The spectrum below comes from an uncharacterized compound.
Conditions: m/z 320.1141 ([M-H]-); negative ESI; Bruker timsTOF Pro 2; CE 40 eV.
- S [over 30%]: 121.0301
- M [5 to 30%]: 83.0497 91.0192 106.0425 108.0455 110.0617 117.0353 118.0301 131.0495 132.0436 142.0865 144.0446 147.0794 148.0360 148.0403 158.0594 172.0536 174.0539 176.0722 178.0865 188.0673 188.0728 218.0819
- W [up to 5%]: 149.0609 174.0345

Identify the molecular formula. C16H19NO6
Molecule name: 2-{[(1,3-dioxaindan-5-yl)methyl](2-methoxyethyl)carbamoyl}cyclopropane-1-carboxylic acid
Putative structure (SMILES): O1COc2ccc(CN(CCOC)C(=O)C3CC3C(=O)O)cc21
